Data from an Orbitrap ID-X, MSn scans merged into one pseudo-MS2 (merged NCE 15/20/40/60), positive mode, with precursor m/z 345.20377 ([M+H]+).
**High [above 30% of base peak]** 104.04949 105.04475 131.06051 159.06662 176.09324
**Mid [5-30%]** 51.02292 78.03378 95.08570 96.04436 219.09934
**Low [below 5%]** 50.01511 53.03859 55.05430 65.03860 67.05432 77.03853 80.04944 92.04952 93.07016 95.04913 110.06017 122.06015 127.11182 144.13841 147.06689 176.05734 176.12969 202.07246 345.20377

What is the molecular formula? C17H24N6O2
Which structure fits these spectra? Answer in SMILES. n1[nH]c(CNC(=O)NC2(CCOC)CCCC2)nc1-c1ccccn1
